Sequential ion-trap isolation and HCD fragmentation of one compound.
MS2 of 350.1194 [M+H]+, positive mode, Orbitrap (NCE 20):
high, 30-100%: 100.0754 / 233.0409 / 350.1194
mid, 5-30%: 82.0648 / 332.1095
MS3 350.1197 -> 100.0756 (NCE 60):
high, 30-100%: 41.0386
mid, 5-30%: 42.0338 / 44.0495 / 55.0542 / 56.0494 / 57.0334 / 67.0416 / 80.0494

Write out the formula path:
C18H18F2NO4+ -(C13H8F2O3)-> C5H10NO+
Formula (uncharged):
C18H17F2NO4
Tentative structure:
O=C(c1cc(F)c(Oc2ccccc2)c(F)c1)N1CC(O)CC1CO
